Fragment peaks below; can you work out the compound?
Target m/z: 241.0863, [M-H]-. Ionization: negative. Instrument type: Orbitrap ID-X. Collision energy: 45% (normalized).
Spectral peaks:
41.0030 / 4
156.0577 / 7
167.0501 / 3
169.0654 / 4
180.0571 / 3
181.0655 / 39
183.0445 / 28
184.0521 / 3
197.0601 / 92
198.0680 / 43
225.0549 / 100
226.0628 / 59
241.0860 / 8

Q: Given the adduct [M-H]-, what is the neutral mass? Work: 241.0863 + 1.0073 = 242.0936 Da.
9 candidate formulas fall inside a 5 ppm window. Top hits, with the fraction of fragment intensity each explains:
C7H18N2O5S -0.3 ppm, 68%
C10H15ClN4O +0.6 ppm, 58%
C15H14O3 -3.0 ppm, 100%
C6H16FN4O3P -3.4 ppm, 100%
C7H16ClFN4O2 -4.2 ppm, 97%
Parsimony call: C15H14O3 (-3.0 ppm, RDBE 9) beats C6H16FN4O3P, which covers the fragments equally but needs more heteroatom kinds.
Key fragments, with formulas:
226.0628 C14H10O3-, loss of a methyl radical (CH3)
225.0549 C14H9O3-, loss of CH4
198.0680 C13H10O2-, loss of C2H3O
197.0601 C13H9O2-, loss of C2H4O
181.0655 C13H9O-, loss of C2H4O2
What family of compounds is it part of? Stilbenes
Answer: Thunalbene; C15H14O3; COc1cc(O)cc(C=Cc2cccc(O)c2)c1
